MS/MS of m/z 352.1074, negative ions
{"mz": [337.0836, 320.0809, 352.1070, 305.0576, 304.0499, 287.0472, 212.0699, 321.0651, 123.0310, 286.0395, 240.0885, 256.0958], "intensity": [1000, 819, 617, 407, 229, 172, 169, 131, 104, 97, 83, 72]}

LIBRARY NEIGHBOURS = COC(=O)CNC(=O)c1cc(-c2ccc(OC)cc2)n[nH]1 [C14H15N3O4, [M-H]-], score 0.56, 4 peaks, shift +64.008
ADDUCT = [M-H]-
CANDIDATE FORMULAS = C13H21ClFN3O5 (-2.0 ppm), C14H19N5O4S (-3.1 ppm), C12H13F2N9O2 (-3.8 ppm), C11H20ClF4N3O3 (+4.9 ppm); 41 CHNOPSFCl formulas within 5 ppm
FORMULA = C14H19N5O4S
NEUTRAL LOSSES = CH3 (a methyl radical) to 337.0836; CH4O (methanol) to 320.0809
GROUPS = methoxy; sulfonamide; benzene ring; pyrimidine
NAME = Gefapixant
SMILES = COc1cc(C(C)C)c(Oc2cnc(N)nc2N)cc1S(N)(=O)=O
INSTRUMENT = Orbitrap ID-X, MSn scans merged into one pseudo-MS2
COLLISION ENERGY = NCE 20/30/40/60 merged
